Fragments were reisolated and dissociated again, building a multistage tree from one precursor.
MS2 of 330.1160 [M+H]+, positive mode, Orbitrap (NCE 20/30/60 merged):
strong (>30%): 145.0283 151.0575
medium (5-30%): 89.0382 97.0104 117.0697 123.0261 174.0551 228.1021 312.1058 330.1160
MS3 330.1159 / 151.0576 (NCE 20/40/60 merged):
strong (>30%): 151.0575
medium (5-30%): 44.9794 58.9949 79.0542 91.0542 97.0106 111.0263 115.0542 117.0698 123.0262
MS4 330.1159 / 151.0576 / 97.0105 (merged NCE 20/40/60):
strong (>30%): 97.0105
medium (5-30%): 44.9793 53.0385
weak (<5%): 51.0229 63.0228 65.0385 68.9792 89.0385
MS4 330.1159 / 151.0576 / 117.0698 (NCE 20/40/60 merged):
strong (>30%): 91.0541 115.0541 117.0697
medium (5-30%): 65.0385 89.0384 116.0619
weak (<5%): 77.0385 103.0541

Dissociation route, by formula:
C18H20NO3S+, minus C9H9NO3 gives C9H11S+, minus C4H6 gives C5H5S+
C18H20NO3S+, minus C9H9NO3 gives C9H11S+, minus H2S gives C9H9+
{"formula": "C18H19NO3S", "smiles": "O=C(NCCC(CCO)c1cccs1)c1cc2ccccc2o1"}
